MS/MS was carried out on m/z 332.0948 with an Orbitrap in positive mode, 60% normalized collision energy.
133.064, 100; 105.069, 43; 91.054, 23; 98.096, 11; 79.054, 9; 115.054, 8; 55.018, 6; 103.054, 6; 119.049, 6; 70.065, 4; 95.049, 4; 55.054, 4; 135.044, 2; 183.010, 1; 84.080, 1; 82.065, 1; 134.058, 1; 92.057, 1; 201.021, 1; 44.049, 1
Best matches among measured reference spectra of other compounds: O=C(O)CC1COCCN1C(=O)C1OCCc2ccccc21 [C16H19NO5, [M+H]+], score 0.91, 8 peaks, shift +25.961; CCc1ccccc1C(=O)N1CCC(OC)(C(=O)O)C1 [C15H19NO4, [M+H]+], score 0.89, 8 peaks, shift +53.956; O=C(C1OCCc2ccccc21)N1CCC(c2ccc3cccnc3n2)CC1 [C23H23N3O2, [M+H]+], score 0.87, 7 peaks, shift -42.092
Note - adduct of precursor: [M+H]+
Best-fit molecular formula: C17H17NO4S
In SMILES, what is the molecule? O=C(CC1OCCc2ccccc21)NS(=O)(=O)c1ccccc1
